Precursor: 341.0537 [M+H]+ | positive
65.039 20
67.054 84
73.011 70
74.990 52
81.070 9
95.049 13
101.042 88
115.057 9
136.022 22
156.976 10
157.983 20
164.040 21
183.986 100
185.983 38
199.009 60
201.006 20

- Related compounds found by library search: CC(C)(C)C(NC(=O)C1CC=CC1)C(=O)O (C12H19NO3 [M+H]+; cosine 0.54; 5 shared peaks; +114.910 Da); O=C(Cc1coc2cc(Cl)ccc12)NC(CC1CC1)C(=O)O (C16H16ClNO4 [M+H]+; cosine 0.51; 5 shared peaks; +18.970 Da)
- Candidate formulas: C15H17ClN2OS2 (-1.9 ppm), C12H12N4O6S (-3.9 ppm), C13H16ClF2O4P (+6.3 ppm), C20H14ClFS (-7.2 ppm), C8H19F2N2O4PS2 (-8.1 ppm); 130 CHNOPSFCl formulas within 10 ppm
- Based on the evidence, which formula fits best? C15H17ClN2OS2
- Give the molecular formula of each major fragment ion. 183.986 C10H2NOS+; 101.042 C5H9S+; 67.054 C5H7+
- What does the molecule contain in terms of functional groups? amide; thioether; benzene ring; thiazole; aryl chloride
- Can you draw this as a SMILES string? Clc1ccc2sc(N(C)C(=O)CC3(CSC)CC3)nc2c1
- MS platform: Bruker timsTOF Pro 2
- CE: 60 eV
- Collision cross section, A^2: 175.1
